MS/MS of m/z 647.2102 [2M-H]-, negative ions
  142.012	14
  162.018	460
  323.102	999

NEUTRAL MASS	324.1086
FORMULA	C16H15F3N2O2
PRECURSOR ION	C32H29F6N4O4-
FRAGMENTS	162.018 C6H3F3NO-
SMILES	CCc1ccccc1CNC(=O)c1ccc(C(F)(F)F)c(=O)[nH]1
INSTRUMENT	Bruker timsTOF Pro 2
COLLISION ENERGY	stepped 20/40/60 eV
CCS	231.0
